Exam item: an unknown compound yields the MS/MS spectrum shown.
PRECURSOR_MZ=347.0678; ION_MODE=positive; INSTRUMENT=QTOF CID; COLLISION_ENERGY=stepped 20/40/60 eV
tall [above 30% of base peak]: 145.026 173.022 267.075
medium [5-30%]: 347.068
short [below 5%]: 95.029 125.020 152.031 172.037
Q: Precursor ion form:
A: [M+H]+
Q: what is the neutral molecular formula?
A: C14H13F3N2O3S
Q: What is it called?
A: 5-[3-(difluoromethyl)-4-fluorophenyl]-3-(1-methanesulfonylcyclobutyl)-1,2,4-oxadiazole
Q: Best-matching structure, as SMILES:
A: CS(=O)(=O)C1(c2noc(-c3ccc(F)c(C(F)F)c3)n2)CCC1
